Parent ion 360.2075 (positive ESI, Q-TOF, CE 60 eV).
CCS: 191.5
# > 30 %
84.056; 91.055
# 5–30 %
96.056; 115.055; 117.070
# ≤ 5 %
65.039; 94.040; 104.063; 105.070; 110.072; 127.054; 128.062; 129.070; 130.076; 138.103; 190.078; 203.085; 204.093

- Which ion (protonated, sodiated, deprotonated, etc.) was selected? [M+H]+
- Formula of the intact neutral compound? C23H25N3O
- Annotated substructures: amide, benzene ring, pyrazole
- Enter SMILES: O=C(Nc1ccnn1CC1CC1)C(CCc1ccccc1)c1ccccc1
